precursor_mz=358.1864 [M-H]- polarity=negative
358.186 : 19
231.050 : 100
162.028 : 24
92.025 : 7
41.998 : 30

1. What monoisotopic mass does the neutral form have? 359.1933
2. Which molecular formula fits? C16H24F3N5O
3. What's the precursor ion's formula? C16H23F3N5O-
4. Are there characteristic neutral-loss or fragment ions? 41.998 = cyanate
5. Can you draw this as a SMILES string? CC1(C)CCCN(C(=O)NCCNc2nccc(C(F)(F)F)n2)CC1
6. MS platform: Orbitrap ID-X
7. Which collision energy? NCE 15/20/60 merged
